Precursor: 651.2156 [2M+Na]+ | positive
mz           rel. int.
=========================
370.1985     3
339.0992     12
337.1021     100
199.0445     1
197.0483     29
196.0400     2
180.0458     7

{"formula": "C14H22N2O2S2", "fragments": "180.0458 C7H11NNaOS+", "groups": "amide; thiazole", "name": "N-cyclopentyl-2-{[2-(propan-2-yl)-1,3-thiazol-4-yl]methanesulfinyl}acetamide", "smiles": "CC(C)c1nc(CS(=O)CC(=O)NC2CCCC2)cs1", "instrument": "Bruker timsTOF Pro 2", "collision_energy": "40 eV", "ccs": "262.5"}
